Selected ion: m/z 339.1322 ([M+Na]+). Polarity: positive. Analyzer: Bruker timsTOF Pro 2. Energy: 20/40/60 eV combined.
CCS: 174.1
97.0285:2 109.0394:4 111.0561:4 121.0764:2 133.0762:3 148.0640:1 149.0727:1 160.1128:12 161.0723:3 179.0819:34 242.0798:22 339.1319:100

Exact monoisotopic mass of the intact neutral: 316.1423. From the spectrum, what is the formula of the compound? C17H20N2O4. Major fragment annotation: 242.0798 C12H13NNaO3+, 179.0819 C9H11N2O2+, 160.1128 C11H14N+, 133.0762 C8H9N2+. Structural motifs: carboxylic acid, amide, lactam, benzene ring, pyrrolidine. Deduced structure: c1(CC(=O)N2CCCC2C(=O)O)ccc(N2CCCC2=O)cc1.
